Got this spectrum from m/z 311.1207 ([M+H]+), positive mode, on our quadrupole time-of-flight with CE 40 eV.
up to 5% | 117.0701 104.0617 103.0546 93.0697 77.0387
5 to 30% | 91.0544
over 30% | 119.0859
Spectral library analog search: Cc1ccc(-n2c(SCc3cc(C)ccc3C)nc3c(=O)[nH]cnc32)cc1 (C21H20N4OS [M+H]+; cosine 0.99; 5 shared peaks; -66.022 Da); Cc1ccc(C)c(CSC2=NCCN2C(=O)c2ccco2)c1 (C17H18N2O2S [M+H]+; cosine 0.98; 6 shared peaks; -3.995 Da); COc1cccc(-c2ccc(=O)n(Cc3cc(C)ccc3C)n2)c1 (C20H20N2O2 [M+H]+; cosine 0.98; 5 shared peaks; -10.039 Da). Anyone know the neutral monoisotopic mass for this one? 310.1129. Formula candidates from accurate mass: C7H18ClF3N6O2 (+0.8 ppm), C15H16F2N2O3 (+1.7 ppm), C19H19O2P (+3.7 ppm), C8H13F3N8O2 (+6.7 ppm); 45 CHNOPSFCl formulas within 10 ppm. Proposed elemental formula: C15H16F2N2O3. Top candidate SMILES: Cc1ccc(C)c(CC(=O)Nc2c(OC(F)F)noc2C)c1.
